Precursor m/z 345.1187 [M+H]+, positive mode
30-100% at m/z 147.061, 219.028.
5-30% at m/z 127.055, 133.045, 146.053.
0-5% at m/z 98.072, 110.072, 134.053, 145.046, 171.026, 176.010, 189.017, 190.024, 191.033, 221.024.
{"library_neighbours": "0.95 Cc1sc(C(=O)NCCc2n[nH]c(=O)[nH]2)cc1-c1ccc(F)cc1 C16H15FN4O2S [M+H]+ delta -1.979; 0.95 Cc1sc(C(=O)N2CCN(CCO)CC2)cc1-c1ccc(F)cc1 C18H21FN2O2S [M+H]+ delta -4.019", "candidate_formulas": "C16H24O4S2 (-0.5 ppm), C17H17FN4OS (+2.1 ppm), C11H19ClF6N2O (+7.0 ppm), C9H16ClF3N8O (+7.7 ppm); 80 CHNOPSFCl formulas within 10 ppm", "formula": "C17H17FN4OS", "precursor_ion": "C17H18FN4OS+", "fragments": "219.028 C12H8FOS+; 189.017 C11H6FS+; 171.026 C11H7S+", "smiles": "Cc1sc(C(=O)NCc2nnc(C)n2C)cc1-c1ccc(F)cc1", "instrument": "Bruker timsTOF Pro 2", "collision_energy": "60 eV", "ccs": "189.7"}
